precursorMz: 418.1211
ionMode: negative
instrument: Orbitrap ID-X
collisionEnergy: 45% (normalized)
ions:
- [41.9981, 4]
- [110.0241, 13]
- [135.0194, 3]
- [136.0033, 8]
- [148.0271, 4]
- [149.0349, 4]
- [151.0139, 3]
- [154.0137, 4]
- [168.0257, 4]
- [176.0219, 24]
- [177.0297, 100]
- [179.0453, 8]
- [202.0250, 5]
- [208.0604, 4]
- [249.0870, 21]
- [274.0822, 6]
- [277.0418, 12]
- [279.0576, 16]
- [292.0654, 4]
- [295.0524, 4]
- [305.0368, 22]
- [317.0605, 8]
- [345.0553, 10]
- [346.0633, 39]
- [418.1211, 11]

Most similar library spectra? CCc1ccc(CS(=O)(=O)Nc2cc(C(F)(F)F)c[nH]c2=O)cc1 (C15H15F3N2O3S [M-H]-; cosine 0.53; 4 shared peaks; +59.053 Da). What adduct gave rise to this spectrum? [M-H]-. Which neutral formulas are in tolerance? C12H23F2N5O7S (-0.6 ppm), C24H22NO4P (-0.6 ppm), C20H19F2N3O5 (-2.1 ppm), C11H21F3N7O5P (-2.4 ppm); 95 CHNOPSFCl formulas within 5 ppm. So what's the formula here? C20H19F2N3O5. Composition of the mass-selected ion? C20H18F2N3O5-. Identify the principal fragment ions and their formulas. 249.0870 C12H13N2O4-, 179.0453 C8H7N2O3-, 177.0297 C8H5N2O3-, 176.0219 C8H4N2O3-, 110.0241 C5H4NO2-. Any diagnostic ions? 41.9981 = cyanate. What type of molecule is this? Pyridines and derivatives / Pyridinecarboxylic acids and derivatives. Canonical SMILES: CC1CCOC2Cn3cc(C(=O)NCc4ccc(F)cc4F)c(=O)c(O)c3C(=O)N12. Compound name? Dolutegravir.
